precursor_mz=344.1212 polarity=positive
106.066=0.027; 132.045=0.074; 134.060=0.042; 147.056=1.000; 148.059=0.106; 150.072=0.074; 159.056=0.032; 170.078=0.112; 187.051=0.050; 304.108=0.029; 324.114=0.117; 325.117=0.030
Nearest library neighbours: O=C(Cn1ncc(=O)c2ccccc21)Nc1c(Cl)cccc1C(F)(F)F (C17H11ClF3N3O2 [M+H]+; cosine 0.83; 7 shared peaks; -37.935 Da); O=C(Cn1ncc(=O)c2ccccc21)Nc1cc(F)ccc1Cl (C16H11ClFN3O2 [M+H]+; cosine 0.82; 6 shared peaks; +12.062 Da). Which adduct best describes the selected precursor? [M+H]+. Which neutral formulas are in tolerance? C18H15F2N3O2 (+2.0 ppm), C12H17N5O7 (+3.3 ppm), C12H25NO6S2 (+4.6 ppm); 72 CHNOPSFCl formulas within 10 ppm. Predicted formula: C18H15F2N3O2. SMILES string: CC(F)(F)c1cccc(NC(=O)Cn2ncc(=O)c3ccccc32)c1. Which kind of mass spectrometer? Bruker timsTOF Pro 2. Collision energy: 40 eV. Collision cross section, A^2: 180.2.
